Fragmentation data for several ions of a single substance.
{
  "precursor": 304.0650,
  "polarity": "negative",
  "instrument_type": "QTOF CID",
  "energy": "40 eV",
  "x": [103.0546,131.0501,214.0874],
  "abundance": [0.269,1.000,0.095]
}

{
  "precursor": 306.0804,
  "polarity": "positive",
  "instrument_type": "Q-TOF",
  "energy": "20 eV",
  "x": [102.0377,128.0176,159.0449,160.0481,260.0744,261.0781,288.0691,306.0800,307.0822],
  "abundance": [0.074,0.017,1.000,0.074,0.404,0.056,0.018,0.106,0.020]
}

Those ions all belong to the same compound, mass 305.0723 from 304.0650 as [M-H]-, 305.0731 from 306.0804 as [M+H]+.
- Assigned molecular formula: C15H15NO4S
- Propose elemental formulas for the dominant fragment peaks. from the [M+H]+ precursor, 260.0744 C14H14NO2S+, 159.0449 C10H7O2+, 102.0377 C4H8NS+
- Structure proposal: Cc1c(C(=O)NC2(C(=O)O)CCSC2)oc2ccccc12
